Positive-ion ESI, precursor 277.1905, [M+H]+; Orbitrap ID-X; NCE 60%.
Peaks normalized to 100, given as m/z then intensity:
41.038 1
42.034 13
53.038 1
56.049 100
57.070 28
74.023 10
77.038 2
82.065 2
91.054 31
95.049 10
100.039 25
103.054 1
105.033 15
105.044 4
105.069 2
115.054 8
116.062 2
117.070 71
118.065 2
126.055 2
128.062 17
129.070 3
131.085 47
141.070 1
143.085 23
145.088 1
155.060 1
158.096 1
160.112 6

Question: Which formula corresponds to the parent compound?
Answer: C16H24N2O2
Question: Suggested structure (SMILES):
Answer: CC(C)(C)OC(=O)N1CCC(N)(c2ccccc2)CC1
